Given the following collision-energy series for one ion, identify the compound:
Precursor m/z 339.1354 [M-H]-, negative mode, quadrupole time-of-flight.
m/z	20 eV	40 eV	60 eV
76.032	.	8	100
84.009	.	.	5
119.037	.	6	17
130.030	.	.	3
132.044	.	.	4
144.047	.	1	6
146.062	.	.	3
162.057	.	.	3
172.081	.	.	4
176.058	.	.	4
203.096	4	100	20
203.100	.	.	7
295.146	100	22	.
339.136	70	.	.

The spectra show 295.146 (C18H19N2O2-) as the strongest signal at low energy, with 76.032 (C6H4-) taking its place at high energy.
fragments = 295.146 C18H19N2O2-, 203.096 C12H13NO2-, 76.032 C6H4-
formula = C19H20N2O4
smiles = O=C(O)c1ccc(C(=O)N(Cc2ccncc2)CC2CCCO2)cc1
